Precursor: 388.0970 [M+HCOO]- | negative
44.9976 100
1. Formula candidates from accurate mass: C16H19ClFNO4 (+0.4 ppm), C17H17N3O3S (-0.8 ppm), C13H21F3NO2PS (+1.5 ppm), C9H19ClFN7O2S (-1.6 ppm), C18H18NO4P (+4.2 ppm); 40 CHNOPSFCl formulas within 5 ppm
2. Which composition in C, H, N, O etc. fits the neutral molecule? C17H17N3O3S
3. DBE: 11
4. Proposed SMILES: N#Cc1cccc(Cn2cc(S(=O)(=O)N3CCCC3)ccc2=O)c1
5. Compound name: 3-{[2-OXO-5-(PYRROLIDINE-1-SULFONYL)-1,2-DIHYDROPYRIDIN-1-YL]METHYL}BENZONITRILE
6. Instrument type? Orbitrap ID-X
7. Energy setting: 15% (normalized)
